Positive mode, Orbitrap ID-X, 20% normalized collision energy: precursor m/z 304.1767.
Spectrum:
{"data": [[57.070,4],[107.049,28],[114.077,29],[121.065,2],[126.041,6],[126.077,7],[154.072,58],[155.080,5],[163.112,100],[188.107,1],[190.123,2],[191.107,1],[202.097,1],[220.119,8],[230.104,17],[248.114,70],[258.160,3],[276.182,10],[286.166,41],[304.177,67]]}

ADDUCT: [M+H]+
PRECURSOR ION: C15H22N5O2+
FRAGMENTS: 286.166 C15H20N5O+; 248.114 C11H14N5O2+; 163.112 C11H15O+; 154.072 C5H8N5O+; 114.077 C3H8N5+
FORMULA: C15H21N5O2
SMILES: CCC(C)c1ccc(OCC(=O)Nc2nnn(CC)n2)cc1
